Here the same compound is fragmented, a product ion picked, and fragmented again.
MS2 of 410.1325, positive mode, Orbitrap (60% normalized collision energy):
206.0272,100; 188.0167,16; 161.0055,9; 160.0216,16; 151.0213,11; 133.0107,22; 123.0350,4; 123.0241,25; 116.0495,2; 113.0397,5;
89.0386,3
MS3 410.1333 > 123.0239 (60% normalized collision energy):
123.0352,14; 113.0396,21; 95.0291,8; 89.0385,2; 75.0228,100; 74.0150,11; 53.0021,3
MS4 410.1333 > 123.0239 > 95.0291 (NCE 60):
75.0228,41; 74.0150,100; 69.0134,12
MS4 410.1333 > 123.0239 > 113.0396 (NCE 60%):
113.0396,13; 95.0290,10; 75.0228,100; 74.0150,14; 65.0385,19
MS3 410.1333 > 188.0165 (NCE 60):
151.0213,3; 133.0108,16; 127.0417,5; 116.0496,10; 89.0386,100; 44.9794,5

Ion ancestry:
C22H21FN3O2S+ -(C15H17N3OS)-> C7H4FO+ -(CO)-> C6H4F+
C22H21FN3O2S+ -(C12H15FN2O)-> C10H6NOS+
1. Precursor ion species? [M+H]+
2. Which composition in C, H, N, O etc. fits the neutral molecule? C22H20FN3O2S
3. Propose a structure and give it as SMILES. O=C(c1cccc(F)c1)N1CCCN(C(=O)c2ncsc2-c2ccccc2)CC1
